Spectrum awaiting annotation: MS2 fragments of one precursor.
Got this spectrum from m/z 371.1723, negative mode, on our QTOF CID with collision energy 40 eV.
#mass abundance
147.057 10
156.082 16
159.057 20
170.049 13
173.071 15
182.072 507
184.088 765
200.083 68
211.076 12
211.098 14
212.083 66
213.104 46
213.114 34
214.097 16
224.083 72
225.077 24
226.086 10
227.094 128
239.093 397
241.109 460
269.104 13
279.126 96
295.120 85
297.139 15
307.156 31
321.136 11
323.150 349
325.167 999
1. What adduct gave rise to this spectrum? [M+HCOO]-
2. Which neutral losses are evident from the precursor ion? CH2O2 (formic acid from the adduct) to 325.167
3. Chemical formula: C18H22N4O2
4. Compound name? N-(2-cyclobutyl-2-hydroxyethyl)-3-[(6-methylpyridazin-3-yl)amino]benzamide
5. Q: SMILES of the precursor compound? C1CCC1C(O)CNC(=O)c1cccc(Nc2ccc(C)nn2)c1
